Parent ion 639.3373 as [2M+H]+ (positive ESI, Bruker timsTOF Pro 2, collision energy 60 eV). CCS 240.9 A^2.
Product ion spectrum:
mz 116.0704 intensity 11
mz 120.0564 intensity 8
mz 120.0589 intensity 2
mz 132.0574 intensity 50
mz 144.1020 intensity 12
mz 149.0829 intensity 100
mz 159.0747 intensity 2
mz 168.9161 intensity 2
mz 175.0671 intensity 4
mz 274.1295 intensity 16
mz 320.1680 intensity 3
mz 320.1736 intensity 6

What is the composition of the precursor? C30H43N10O6+. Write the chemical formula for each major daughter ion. 320.1736 C15H22N5O3+; 274.1295 C13H16N5O2+; 149.0829 C7H9N4+; 144.1020 C7H14NO2+; 132.0574 C7H6N3+; 120.0564 C6H6N3+; 116.0704 C5H10NO2+. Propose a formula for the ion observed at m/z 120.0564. C6H6N3+. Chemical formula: C15H21N5O3. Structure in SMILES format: C(NC(=O)OCC)(C(=O)NCc1nnc2ccccn12)C(C)C. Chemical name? ethyl N-{2-methyl-1-[({[1,2,4]triazolo[4,3-a]pyridin-3-yl}methyl)carbamoyl]propyl}carbamate.
